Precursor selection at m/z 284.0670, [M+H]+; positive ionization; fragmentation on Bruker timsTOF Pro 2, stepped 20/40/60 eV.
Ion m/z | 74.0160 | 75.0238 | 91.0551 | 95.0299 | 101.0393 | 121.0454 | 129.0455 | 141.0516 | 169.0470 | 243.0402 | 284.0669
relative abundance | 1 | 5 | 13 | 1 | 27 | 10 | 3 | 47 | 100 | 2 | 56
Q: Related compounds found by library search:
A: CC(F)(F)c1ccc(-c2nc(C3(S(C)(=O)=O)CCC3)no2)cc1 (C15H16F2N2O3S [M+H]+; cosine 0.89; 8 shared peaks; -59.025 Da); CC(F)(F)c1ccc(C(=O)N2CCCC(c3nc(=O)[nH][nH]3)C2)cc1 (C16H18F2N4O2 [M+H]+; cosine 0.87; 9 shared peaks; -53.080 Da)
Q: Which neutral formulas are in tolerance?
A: C12H11F2N3OS (+2.2 ppm), C12H14NO5P (-4.4 ppm), C15H10FN3S (+6.3 ppm), C9H15FNO6P (-8.4 ppm), C14H10ClN5 (-9.7 ppm); 37 CHNOPSFCl formulas within 10 ppm
Q: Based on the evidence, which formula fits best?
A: C12H11F2N3OS
Q: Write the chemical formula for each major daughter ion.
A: 169.0470 C9H7F2O+, 141.0516 C8H7F2+
Q: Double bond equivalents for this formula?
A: 8
Q: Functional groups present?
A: amide; benzene ring
Q: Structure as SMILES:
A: O=C(Nc1nc(C)ns1)c1ccc(C(C)(F)F)cc1
